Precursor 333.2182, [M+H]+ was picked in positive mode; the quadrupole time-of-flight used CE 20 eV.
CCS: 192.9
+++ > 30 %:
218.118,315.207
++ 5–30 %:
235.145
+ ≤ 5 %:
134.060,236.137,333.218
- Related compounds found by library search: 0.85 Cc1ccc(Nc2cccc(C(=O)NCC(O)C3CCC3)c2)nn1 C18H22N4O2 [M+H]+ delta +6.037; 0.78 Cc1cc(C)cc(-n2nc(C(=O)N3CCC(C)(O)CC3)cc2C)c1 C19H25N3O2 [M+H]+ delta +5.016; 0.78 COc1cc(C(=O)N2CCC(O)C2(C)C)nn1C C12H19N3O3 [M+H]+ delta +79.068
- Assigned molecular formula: C19H28N2O3
- Best-matching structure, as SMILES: Cc1cc(C(=O)NCCC2(O)CCC2)ccc1NC(=O)CC(C)C
